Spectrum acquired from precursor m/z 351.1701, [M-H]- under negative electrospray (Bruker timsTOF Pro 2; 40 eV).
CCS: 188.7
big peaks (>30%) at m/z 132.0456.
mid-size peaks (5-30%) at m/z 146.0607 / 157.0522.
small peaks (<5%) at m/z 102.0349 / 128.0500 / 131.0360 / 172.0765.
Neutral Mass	352.1787
Formula	C21H24N2O3
Smiles	COCc1ccccc1C(=O)NCC1CC(=O)N(C)C1c1ccccc1
